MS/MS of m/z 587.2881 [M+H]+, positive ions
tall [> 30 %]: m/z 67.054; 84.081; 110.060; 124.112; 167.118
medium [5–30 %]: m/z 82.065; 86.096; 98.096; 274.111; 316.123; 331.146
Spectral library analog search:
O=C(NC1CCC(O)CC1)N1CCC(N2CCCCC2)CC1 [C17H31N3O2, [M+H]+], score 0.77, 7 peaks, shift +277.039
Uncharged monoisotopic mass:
586.2791
What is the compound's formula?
C33H38N4O6
Give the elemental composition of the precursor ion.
C33H39N4O6+
Major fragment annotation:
167.118 C9H15N2O+; 124.112 C8H14N+; 110.060 C6H8NO+; 84.081 C5H10N+; 67.054 C5H7+
Class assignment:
Camptothecins
Resolved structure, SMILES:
CCc1c2c(nc3ccc(OC(=O)N4CCC(N5CCCCC5)CC4)cc13)-c1cc3c(c(=O)n1C2)COC(=O)C3(O)CC
Compound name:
irinotecan
Organisms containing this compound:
Taiwanofungus camphoratus, Glycyrrhiza glabra
Instrument:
Orbitrap ID-X
Collision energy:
NCE 60%
